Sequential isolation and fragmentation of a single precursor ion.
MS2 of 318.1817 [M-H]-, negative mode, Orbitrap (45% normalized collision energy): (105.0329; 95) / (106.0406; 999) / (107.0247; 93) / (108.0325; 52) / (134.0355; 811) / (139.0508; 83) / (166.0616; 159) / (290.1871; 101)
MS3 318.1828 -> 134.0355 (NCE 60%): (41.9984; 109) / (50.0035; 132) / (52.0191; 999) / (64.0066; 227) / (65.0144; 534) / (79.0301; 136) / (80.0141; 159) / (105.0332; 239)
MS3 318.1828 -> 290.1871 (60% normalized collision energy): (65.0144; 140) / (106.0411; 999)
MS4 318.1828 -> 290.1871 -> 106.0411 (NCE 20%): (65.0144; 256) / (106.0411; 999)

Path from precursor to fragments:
C17H24N3O3- -(C11H20O2)-> C6H4N3O-
C17H24N3O3- -(CO)-> C16H24N3O2- -(C11H20O2)-> C5H4N3-
1. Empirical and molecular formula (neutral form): C17H25N3O3
2. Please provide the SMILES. COC(=O)C1c2cn[nH]c2CN1C(=O)CCC1CCCCCC1
